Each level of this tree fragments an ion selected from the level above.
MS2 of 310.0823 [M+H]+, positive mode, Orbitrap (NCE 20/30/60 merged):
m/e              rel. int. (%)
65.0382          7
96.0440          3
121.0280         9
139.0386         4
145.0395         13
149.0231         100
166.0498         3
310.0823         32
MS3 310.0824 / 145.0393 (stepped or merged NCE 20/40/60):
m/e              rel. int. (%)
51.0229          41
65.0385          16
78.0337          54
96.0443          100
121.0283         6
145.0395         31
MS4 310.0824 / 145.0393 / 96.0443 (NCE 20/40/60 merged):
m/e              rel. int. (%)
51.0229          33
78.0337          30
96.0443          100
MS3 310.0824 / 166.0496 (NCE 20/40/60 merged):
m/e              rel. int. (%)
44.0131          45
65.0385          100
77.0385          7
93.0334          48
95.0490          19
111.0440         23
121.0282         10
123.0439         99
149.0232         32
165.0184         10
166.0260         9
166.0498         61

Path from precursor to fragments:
C16H12N3O4+, minus C8H7NO3 gives C8H5N2O+
C16H12N3O4+, minus C8H4N2O gives C8H8NO3+
State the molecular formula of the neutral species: C16H11N3O4. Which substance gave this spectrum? N-[3-(PYRIDIN-2-YL)-1,2-OXAZOL-5-YL]-2H-1,3-BENZODIOXOLE-5-CARBOXAMIDE. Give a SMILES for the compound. O=C(Nc1cc(-c2ccccn2)no1)c1ccc2c(c1)OCO2.
